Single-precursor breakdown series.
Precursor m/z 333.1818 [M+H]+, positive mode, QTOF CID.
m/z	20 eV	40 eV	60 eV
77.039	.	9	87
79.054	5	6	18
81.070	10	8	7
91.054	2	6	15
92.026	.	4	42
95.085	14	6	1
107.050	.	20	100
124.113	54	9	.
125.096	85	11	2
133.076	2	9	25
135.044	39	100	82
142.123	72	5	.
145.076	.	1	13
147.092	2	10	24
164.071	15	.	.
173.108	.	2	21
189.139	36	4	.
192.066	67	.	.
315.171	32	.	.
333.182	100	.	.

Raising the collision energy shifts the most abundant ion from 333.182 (C18H25N2O4+) to 107.050 (C7H7O+).
Assign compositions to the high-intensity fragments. 315.171 C18H23N2O3+, 192.066 C10H10NO3+, 189.139 C12H17N2+, 173.108 C11H13N2+, 164.071 C9H10NO2+, 147.092 C9H11N2+, 145.076 C9H9N2+, 142.123 C8H16NO+. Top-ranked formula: C18H24N2O4. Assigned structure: COc1cccc(C(=O)NCC(=O)NC2(C)CCOC2C2CC2)c1.
